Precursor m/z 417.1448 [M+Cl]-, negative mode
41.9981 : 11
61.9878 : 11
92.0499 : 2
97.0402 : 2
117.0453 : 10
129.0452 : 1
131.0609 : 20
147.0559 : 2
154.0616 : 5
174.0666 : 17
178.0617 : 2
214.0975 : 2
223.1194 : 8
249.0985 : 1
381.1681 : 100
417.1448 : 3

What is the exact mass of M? 382.1753. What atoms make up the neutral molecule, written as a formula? C19H22N6O3. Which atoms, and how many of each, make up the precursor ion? C19H22ClN6O3-. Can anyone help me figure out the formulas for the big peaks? 381.1681 C19H21N6O3-, 223.1194 C10H15N4O2-, 174.0666 C9H8N3O-, 154.0616 C6H8N3O2-, 131.0609 C8H7N2-, 117.0453 C7H5N2-, 41.9981 CNO-. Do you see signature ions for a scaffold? 41.9981 = cyanate. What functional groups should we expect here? amide, benzene ring, pyrrolidine, imidazole, pyrimidine. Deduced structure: c1c(N2CCC(NC(=O)Cn3cnc4ccccc43)C2)n(C)c(=O)n(C)c1=O. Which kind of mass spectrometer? Orbitrap ID-X. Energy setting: NCE 20/30/60 merged.
